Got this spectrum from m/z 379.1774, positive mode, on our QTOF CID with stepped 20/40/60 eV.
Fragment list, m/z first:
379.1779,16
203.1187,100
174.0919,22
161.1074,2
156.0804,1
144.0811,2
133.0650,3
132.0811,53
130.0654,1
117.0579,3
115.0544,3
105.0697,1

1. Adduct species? [M+H]+
2. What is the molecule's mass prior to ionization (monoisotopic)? 378.1692
3. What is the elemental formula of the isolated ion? C21H23N4O3+
4. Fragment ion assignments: 203.1187 C12H15N2O+, 174.0919 C11H12NO+, 132.0811 C9H10N+, 117.0579 C8H7N+, 115.0544 C9H7+
5. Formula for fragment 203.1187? C12H15N2O+
6. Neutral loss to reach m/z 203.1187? C9H8N2O2
7. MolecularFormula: C21H22N4O3
8. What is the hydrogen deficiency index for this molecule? 13
9. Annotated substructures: amide; methoxy; tertiary amine; benzene ring
10. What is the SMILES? COc1ccccc1-c1nnc(CN2CCc3c(cccc3NC(C)=O)C2)o1
